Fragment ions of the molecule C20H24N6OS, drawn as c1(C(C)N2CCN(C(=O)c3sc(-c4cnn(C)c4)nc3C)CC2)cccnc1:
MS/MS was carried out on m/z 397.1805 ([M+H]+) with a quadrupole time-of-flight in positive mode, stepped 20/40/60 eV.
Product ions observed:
106.066|18 (C7H8N+);108.057|3;108.082|13 (C7H10N+);137.018|8 (C6H5N2S+);178.044|34 (C8H8N3S+);206.039|100 (C9H8N3OS+);292.124|16 (C13H18N5OS+);397.182|16 (C20H25N6OS+)
Collision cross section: 204.0
